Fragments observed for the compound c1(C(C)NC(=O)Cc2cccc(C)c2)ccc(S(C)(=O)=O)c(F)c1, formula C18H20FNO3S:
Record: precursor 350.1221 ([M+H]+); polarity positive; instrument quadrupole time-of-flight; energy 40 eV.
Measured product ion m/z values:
strong (>30%): 105.070 139.056
medium (5-30%): 150.092 91.055
weak (<5%): 201.039 111.061 109.045 119.049 122.053
Collision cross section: 185.6
